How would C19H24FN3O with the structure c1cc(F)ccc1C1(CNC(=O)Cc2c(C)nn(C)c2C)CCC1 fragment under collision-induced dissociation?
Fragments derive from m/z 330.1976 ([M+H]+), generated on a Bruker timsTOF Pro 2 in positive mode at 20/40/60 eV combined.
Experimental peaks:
0-5% at m/z 82.0652 [C5H8N+] 115.0546 [C9H7+] 135.0597 [C9H8F+].
5-30% at m/z 109.0451 [C7H6F+] 151.0871 [C8H11N2O+] 302.1664 [C17H21FN3O+].
30-100% at m/z 123.0922 [C7H11N2+] 330.1982 [C19H25FN3O+].
